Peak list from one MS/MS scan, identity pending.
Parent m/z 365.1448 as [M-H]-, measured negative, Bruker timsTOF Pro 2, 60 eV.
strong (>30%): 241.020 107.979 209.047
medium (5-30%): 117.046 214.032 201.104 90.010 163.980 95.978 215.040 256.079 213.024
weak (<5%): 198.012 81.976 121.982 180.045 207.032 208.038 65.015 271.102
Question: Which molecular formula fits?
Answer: C20H22N4OS
Question: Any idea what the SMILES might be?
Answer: CSc1nn(-c2ccccc2)c(NC(=O)CC2CC3CCC2C3)c1C#N
